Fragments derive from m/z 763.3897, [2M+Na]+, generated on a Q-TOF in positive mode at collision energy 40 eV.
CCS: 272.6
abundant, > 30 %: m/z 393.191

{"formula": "C20H26N4O3"}
